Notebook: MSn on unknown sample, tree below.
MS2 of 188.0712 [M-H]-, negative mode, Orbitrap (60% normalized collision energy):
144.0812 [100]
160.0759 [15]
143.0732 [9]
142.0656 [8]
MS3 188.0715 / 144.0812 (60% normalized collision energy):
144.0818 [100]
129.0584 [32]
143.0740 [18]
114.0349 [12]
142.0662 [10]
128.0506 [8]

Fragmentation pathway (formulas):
C11H10NO2-, minus CO2 gives C10H10N-
formula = C11H11NO2
smiles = Cc1ccc2[nH]c(C(=O)O)c(C)c2c1
